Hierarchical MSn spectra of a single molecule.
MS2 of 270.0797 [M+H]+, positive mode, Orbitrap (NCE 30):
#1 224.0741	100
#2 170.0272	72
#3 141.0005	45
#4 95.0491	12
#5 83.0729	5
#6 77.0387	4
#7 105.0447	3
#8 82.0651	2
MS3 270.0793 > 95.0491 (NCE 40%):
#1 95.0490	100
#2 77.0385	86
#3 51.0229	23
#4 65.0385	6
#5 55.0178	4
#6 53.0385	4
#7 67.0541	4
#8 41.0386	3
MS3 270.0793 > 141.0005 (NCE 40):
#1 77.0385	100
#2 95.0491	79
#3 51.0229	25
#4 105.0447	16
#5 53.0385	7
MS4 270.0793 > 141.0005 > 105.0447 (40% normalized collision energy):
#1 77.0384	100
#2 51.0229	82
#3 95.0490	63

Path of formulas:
C12H16NO4S+ -(C6H9NO3S)-> C6H7O+
C12H16NO4S+ -(C6H11NO2)-> C6H5O2S+
- Neutral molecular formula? C12H15NO4S
- Putative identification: 1-(phenylsulfonyl)piperidine-3-carboxylic acid
- Putative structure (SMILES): O=C(O)C1CCCN(S(=O)(=O)c2ccccc2)C1
